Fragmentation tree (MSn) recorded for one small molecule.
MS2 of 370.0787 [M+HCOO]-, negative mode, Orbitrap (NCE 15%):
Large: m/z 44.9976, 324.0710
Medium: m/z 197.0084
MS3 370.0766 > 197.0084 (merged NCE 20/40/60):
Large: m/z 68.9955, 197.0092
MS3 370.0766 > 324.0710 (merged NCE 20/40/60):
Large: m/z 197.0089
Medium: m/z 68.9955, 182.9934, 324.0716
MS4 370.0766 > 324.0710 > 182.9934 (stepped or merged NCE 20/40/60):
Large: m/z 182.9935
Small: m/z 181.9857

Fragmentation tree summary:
C13H16ClF3N3O4- -(C7H11NO4)-> C6H5ClF3N2-
C13H16ClF3N3O4- -(CH2O2)-> C12H14ClF3N3O2- -(C7H11NO2)-> C5H3ClF3N2-
1. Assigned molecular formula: C12H15ClF3N3O2
2. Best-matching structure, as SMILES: Cc1c(Cl)c(C(F)(F)F)nn1CC(=O)NCC1CCCO1
3. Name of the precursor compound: 2-[4-chloro-5-methyl-3-(trifluoromethyl)-1H-pyrazol-1-yl]-N-(tetrahydro-2-furanylmethyl)acetamide
